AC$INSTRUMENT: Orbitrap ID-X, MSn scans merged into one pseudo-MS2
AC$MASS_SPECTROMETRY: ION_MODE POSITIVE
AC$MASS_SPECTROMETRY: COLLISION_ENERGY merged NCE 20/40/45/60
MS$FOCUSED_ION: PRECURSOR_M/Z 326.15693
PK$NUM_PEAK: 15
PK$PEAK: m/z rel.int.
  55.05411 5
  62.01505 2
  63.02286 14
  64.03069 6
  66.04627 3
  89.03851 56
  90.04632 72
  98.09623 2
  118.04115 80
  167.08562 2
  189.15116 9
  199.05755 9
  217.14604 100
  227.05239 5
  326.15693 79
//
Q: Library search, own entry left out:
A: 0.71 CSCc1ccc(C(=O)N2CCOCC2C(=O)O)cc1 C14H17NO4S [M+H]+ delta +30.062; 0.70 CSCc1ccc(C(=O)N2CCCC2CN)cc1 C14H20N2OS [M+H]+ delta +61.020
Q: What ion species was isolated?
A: [M+H]+
Q: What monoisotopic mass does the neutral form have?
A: 325.1500
Q: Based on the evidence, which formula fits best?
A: C20H23NOS
Q: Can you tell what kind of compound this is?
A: Benzoic acids and derivatives
Q: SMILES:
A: O=C(c1ccc(CSc2ccccc2)cc1)N1CCCCCC1
